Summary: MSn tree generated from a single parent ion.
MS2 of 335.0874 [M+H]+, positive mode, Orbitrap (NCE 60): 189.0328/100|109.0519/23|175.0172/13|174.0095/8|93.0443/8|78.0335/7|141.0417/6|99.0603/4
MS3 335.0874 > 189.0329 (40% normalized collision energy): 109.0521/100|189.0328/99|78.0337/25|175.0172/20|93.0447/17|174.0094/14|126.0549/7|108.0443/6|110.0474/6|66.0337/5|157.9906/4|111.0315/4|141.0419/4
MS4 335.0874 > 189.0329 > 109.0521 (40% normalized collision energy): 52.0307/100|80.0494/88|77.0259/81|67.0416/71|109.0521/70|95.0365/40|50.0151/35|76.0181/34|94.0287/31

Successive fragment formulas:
C13H17F2N2O4S+ -(C7H8F2O)-> C6H9N2O3S+ -(H2NO2S)-> C6H7NO+
1. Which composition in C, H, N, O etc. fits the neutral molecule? C13H16F2N2O4S
2. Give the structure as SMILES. COc1ccc(S(=O)(=O)NC(=O)C2CCC(F)(F)CC2)cn1
